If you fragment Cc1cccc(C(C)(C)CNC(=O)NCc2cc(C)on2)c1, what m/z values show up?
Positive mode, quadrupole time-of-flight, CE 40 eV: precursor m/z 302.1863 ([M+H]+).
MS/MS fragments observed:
over 30% at m/z 96.0449 [C5H6NO+] / 105.0697 / 113.0713 [C5H9N2O+].
5 to 30% at m/z 84.0443 [C4H6NO+].
up to 5% at m/z 103.0536 / 114.0563 / 139.0528.
